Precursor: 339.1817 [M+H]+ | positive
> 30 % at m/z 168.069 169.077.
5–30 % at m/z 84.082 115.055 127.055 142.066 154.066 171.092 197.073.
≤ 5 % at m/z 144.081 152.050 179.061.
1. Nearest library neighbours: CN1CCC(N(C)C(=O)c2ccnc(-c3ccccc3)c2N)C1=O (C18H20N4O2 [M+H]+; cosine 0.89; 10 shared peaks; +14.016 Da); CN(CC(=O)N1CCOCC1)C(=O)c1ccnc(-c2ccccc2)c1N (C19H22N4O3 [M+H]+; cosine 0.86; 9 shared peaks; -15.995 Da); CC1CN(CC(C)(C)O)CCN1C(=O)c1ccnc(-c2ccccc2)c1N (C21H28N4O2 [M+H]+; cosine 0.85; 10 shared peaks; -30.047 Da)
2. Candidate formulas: C19H22N4O2 (+0.4 ppm), C11H23F5N4O2 (+0.9 ppm), C11H27ClN8S (-7.0 ppm); 37 CHNOPSFCl formulas within 10 ppm
3. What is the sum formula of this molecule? C19H22N4O2
4. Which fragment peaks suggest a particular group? 84.082 = tetrahydropyridinium (piperidine type)
5. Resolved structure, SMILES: c1cccc(-c2nccc(C(=O)N3CCCCC3C(=O)NC)c2N)c1
6. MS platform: Bruker timsTOF Pro 2
7. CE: 60 eV
8. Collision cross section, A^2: 185.3
